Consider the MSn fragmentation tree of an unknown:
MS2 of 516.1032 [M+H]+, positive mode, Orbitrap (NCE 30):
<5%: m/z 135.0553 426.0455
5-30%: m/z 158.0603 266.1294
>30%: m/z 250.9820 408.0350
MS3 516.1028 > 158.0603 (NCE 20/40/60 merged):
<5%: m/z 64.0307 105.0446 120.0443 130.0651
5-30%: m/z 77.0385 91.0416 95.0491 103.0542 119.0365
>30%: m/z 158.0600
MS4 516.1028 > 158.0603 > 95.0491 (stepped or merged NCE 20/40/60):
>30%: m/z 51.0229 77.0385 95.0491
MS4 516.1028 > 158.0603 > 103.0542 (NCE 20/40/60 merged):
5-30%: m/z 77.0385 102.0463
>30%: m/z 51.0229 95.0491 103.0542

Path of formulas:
C26H23BrN5O2+ -(C16H15BrN4O)-> C10H8NO+ -(C2HNO)-> C8H7+
Formula: C26H22BrN5O2
Smiles: C#CCN(Cc1cc2c(=O)nc(C)[nH]c2cc1Br)c1ccc(C(=O)NCc2cccnc2)cc1
